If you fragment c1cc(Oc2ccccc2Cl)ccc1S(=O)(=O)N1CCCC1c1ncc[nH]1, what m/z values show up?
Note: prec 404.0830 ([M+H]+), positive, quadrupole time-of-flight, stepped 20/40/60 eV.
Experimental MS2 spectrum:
121.076:17 [C7H9N2+]  168.057:38  175.031:18 [C11H8Cl+]  203.026:10 [C12H8ClO+]  219.021:15  231.032:14  266.988:26 [C12H8ClO3S+]  404.084:100 [C19H19ClN3O3S+]
